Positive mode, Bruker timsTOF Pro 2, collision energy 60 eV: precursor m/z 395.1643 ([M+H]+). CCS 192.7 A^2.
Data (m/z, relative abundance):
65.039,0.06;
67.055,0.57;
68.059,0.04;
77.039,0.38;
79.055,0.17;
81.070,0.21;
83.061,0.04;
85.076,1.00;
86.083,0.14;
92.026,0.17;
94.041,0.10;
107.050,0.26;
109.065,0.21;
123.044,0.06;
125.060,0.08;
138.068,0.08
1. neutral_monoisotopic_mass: 394.1562
2. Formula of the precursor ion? C19H27N2O5S+
3. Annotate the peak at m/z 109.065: C7H9O+
4. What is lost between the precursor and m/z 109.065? C12H18N2O4S
5. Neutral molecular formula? C19H26N2O5S
6. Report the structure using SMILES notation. COc1ccc(OC)c(S(=O)(=O)N2CCN(C(=O)CC3C=CCC3)CC2)c1
